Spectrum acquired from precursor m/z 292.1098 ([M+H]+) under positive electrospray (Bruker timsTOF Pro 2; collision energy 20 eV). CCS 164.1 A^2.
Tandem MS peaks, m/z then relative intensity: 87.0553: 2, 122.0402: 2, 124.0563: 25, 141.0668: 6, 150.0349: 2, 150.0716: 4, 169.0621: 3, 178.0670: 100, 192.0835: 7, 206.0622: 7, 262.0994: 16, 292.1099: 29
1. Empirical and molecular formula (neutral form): C14H14FN3O3
2. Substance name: 1-(2-fluorophenyl)-4-[3-(methoxymethyl)-1,2,4-oxadiazol-5-yl]pyrrolidin-2-one
3. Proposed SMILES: COCc1noc(C2CC(=O)N(c3ccccc3F)C2)n1
